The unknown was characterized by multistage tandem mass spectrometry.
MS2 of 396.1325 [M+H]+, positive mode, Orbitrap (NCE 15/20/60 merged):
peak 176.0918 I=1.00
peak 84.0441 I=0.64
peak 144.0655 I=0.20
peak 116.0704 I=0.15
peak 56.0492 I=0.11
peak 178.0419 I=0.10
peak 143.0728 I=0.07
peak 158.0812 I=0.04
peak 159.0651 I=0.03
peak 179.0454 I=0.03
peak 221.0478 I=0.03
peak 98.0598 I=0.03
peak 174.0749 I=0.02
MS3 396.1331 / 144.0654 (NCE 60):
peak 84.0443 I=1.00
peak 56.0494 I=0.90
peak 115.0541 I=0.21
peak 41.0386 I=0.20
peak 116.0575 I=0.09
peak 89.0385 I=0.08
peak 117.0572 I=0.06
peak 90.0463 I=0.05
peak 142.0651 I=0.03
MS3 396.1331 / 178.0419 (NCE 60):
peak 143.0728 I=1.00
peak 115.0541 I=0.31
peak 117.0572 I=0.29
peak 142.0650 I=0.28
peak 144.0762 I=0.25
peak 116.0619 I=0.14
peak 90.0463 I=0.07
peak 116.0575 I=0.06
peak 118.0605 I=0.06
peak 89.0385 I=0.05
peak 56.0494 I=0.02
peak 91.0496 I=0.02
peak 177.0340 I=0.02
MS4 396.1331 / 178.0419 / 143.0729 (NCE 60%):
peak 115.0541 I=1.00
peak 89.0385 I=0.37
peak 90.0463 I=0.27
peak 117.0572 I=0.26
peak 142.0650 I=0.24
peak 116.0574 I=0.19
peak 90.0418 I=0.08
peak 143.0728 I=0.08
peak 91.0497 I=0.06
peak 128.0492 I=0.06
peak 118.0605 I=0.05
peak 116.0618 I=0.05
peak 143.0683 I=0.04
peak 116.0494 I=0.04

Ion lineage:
C18H23ClN3O5+, minus C12H13ClN2O2 gives C6H10NO3+
C18H23ClN3O5+, minus C8H14N2O5 gives C10H9ClN+, minus Cl gives C10H9N+
FORMULA	C18H22ClN3O5
SMILES	COC(=O)CCC(NC(=O)NCCc1c[nH]c2ccc(Cl)cc12)C(=O)OC
